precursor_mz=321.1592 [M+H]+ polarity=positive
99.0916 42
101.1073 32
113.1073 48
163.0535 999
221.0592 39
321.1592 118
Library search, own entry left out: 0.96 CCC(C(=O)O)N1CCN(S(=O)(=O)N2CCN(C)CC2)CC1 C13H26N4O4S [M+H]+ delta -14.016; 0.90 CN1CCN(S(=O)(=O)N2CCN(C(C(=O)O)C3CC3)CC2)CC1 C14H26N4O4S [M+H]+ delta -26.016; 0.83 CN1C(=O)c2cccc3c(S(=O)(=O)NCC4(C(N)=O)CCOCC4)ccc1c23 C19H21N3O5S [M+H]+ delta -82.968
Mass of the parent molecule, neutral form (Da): 320.1518
Molecular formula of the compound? C12H24N4O4S
Fragment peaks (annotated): 221.0592 C7H13N2O4S+; 163.0535 C5H11N2O2S+; 113.1073 C6H13N2+; 101.1073 C5H13N2+; 99.0916 C5H11N2+
What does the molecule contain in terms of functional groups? carboxylic acid; tertiary amine; sulfonamide; piperazine
Structural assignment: CC(C(=O)O)N1CCN(S(=O)(=O)N2CCN(C)CC2)CC1
MS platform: Orbitrap ID-X
Collision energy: NCE 20%
